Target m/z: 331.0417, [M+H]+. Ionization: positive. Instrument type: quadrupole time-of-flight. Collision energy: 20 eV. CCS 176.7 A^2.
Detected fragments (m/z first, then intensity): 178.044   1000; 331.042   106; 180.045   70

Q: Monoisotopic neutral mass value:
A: 330.0342
Q: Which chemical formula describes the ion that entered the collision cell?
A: C15H12ClN4OS+
Q: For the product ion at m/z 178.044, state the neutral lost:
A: C7H4ClNO
Q: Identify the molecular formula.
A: C15H11ClN4OS
Q: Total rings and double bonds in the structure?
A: 12
Q: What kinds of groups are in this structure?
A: nitrile, benzene ring, pyrazole, thiazole, aryl chloride
Q: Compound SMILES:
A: c1cc(C#N)cc(Cl)c1OCc1csc(-c2cnn(C)c2)n1
